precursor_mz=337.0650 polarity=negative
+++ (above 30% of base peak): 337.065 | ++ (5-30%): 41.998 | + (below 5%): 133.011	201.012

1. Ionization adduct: [M-H]-
2. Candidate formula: C18H14N2O3S
3. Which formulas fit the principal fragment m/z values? 41.998 CNO-
4. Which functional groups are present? ketone; methoxy; carbamate; benzene ring; thiazole
5. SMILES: COC(=O)Nc1nc(-c2ccccc2)c(C(=O)c2ccccc2)s1
6. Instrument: Orbitrap ID-X
7. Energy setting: NCE 20
